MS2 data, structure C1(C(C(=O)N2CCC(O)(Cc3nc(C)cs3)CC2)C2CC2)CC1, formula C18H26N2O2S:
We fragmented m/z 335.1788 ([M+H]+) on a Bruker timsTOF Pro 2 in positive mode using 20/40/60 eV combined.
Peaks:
strong (>30%): 195.096 [C10H15N2S+] 178.069 [C10H12NS+] 166.069 [C9H12NS+]
medium (5-30%): 335.179 [C18H27N2O2S+] 317.169 [C18H25N2OS+] 239.085 [C11H15N2O2S+] 222.149 [C13H20NO2+] 221.075 [C11H13N2OS+] 164.053 [C9H10NS+] 151.045 [C8H9NS+] 150.038 [C8H8NS+] 137.030 [C7H7NS+] 112.022 [C5H6NS+] 96.083 95.086 [C7H11+]
weak (<5%): 213.106 [C10H17N2OS+]
